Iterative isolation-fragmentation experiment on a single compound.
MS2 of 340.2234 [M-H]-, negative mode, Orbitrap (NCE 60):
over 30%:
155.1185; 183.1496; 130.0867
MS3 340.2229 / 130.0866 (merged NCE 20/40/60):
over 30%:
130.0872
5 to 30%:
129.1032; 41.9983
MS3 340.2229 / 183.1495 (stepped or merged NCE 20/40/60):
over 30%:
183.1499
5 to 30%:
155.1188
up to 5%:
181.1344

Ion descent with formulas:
C17H30N3O4-, minus C11H18N2O2 gives C6H12NO2-
C17H30N3O4-, minus C7H11NO3 gives C10H19N2O-
- Which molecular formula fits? C17H31N3O4
- Assigned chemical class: Organic acids and derivatives > Carboxylic acids and derivatives > Amino acids, peptides, and analogues
- Which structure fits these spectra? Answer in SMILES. CCC(C)C(N)C(=O)N1CCCC1C(=O)NC(C(=O)O)C(C)CC
- Identified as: diprotin A
